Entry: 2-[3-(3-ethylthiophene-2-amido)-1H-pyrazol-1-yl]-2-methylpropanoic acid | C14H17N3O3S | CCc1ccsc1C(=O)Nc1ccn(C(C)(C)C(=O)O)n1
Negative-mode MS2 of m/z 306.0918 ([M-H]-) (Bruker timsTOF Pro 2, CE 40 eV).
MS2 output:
m/z (Th),Relative intensity
82.9958,0.040
107.0627,0.029
108.0206,1.000
111.0270,0.194
154.0332,0.259
Collision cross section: 181.7
